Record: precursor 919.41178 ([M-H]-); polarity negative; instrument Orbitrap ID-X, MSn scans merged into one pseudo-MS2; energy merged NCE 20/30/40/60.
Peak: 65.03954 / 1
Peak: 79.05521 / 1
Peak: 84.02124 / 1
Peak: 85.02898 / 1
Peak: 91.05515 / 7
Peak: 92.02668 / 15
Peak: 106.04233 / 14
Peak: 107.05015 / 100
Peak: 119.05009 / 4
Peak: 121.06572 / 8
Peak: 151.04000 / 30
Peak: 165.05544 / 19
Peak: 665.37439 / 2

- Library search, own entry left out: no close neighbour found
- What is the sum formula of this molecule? C50H64O16
- SMILES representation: COc1cccc(C)c1C(=O)OC1CC(OC2C(O)CC(OC3CCCC4C3C=CC3CCCCC=CC5C=C(C(=O)O)C(C)CC56OC(=O)C(=C6O)OC(=O)C34C)OC2C)OC(C)C1O
- Name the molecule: Deschlorothricin
